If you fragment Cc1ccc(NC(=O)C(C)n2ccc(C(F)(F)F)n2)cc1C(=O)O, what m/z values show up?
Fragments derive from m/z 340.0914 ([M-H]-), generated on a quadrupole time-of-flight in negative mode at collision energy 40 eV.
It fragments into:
productMz=132.0457, I=14
productMz=135.0171, I=100
productMz=296.1014, I=6
CCS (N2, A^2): 196.8
